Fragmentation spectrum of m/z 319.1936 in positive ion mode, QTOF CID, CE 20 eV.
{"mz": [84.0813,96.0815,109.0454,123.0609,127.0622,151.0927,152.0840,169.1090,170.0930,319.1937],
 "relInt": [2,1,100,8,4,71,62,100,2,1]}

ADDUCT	[M+H]+
FORMULA	C17H23FN4O
DIAGNOSTIC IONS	109.0454 = fluorobenzyl
NAME	N-[1-(2-fluorophenyl)-2-methylpropyl]-5-methyl-1-(propan-2-yl)-1H-1,2,3-triazole-4-carboxamide
SMILES	Cc1c(C(=O)NC(c2ccccc2F)C(C)C)nnn1C(C)C
